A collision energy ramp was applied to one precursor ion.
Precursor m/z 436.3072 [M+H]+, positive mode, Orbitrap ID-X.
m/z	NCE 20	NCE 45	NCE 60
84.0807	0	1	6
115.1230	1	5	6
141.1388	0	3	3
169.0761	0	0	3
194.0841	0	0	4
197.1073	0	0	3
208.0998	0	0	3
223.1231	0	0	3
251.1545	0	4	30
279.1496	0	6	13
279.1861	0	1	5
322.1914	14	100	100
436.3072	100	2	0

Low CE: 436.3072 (C26H38N5O+) most intense. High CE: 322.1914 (C20H24N3O+) most intense.
For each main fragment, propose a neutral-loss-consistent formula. 322.1914 C20H24N3O+, 279.1496 C18H19N2O+, 251.1545 C17H19N2+. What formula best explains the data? C26H37N5O. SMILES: CCN1CCN(CCNC(=O)c2cccc(-c3ccc(N4CCCCCC4)nc3)c2)CC1. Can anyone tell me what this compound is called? 3-[6-(AZEPAN-1-YL)PYRIDIN-3-YL]-N-[2-(4-ETHYLPIPERAZIN-1-YL)ETHYL]BENZAMIDE.
